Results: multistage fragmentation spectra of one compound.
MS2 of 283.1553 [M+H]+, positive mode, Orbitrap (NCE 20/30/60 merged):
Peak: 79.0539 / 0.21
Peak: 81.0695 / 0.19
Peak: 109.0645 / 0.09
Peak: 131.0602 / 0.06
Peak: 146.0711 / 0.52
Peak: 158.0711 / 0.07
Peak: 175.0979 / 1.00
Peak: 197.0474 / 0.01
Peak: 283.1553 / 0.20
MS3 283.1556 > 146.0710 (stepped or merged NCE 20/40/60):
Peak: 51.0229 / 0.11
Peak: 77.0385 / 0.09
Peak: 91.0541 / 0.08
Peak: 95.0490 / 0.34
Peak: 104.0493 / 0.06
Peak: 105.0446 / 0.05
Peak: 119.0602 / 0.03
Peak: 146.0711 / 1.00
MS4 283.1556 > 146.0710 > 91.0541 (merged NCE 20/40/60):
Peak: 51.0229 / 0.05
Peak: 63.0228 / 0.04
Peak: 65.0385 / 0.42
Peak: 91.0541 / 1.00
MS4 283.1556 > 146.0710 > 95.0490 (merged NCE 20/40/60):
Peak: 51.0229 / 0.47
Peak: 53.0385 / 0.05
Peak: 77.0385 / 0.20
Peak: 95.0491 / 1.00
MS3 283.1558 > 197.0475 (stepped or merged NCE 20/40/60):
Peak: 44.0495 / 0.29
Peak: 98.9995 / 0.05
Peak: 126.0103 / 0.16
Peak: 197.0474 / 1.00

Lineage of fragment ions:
C16H19N4O+ -(C8H11NO)-> C8H8N3+ -(CHN3)-> C7H7+
1. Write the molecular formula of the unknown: C16H18N4O
2. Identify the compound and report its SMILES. c1cccc(-n2cnnc2CNC(=O)C2CC23CCC3)c1
